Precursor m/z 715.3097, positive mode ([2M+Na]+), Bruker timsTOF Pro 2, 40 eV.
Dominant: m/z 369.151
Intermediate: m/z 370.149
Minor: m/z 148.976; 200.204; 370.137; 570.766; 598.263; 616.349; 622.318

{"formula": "C18H20F2N4O", "rdbe": "10"}
